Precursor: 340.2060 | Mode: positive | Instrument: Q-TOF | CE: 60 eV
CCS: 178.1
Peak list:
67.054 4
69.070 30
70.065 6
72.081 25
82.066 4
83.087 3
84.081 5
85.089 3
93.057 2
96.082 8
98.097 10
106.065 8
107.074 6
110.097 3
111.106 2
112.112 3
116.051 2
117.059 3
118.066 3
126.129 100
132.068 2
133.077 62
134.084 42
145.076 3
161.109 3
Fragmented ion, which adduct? [M+H]+. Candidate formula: C17H29N3O2S. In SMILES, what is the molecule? CCCS(=O)(=O)Nc1cccc(NC2CCN(CC)C(C)C2)c1.
